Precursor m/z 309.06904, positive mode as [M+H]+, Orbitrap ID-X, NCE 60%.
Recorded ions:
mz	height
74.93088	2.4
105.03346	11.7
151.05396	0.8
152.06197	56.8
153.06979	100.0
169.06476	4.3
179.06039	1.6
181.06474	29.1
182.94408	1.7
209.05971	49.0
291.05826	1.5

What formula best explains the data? C17H12N2O2S
Report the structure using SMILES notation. O=C(Nc1nccs1)c1ccc(C(=O)c2ccccc2)cc1
